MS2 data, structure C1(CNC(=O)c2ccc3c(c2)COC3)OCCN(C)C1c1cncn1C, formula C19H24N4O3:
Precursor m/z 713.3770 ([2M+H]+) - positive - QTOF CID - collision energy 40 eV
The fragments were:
strong (>30%): 357.193 [C19H25N4O3+]
medium (5-30%): 112.077 [C6H10NO+] 182.128 [C9H16N3O+] 261.124 [C14H17N2O3+] 301.146
CCS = 274.2
